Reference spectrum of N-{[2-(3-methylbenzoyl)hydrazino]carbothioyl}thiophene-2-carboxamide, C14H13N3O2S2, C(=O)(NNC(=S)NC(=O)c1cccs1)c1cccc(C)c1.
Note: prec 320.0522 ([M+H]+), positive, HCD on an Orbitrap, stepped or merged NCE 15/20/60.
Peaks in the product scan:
Strong (30-100%) | 119.0492 [C8H7O+]
Medium (5-30%) | 91.0544 [C7H7+]	109.0651	119.0604 [C7H7N2+]
Weak (0-5%) | 110.9903 [C5H3OS+]	151.0869 [C8H11N2O+]
